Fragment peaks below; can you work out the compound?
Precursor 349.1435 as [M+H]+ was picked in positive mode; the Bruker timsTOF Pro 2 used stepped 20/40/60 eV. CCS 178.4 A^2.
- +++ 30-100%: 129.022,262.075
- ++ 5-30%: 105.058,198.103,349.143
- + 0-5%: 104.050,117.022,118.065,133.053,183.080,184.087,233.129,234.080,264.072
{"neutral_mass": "348.1353", "precursor_ion": "C17H22ClN4O2+", "fragments": "262.075 C13H13ClN3O+, 198.103 C12H12N3+, 129.022 C5H6ClN2+", "formula": "C17H21ClN4O2", "rdbe": "9", "smiles": "Cc1ccc(C(=O)N2CCOCC2)cc1NCc1c(Cl)cnn1C", "name": "N-[(4-chloro-1-methyl-1H-pyrazol-5-yl)methyl]-2-methyl-5-(morpholine-4-carbonyl)aniline"}
